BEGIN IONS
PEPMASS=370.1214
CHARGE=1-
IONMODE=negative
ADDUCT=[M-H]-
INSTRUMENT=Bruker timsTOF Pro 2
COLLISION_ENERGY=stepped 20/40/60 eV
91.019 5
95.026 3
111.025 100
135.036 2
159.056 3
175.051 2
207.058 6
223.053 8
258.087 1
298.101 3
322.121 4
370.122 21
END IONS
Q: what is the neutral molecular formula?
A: C19H18FN3O4
Q: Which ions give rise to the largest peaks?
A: 111.025 C6H4FO-; 91.019 C6H3O-
Q: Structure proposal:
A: CCOc1ccc(-c2nonc2NC(=O)C(C)Oc2ccccc2F)cc1
